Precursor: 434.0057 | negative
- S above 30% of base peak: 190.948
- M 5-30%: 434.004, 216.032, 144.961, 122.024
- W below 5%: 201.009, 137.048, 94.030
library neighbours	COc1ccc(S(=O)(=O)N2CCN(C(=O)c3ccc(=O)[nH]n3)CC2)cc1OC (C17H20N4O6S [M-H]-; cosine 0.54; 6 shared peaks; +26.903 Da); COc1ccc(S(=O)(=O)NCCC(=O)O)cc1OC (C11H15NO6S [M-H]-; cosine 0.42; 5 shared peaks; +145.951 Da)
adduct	[M-H]-
neutral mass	435.0133
formula	C17H19Cl2NO4S2
precursor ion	C17H18Cl2NO4S2-
smiles	COc1ccc(S(=O)(=O)NCCSCc2ccc(Cl)cc2Cl)cc1OC
instrument	Orbitrap ID-X, MSn scans merged into one pseudo-MS2
collision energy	merged NCE 20/30/40/60
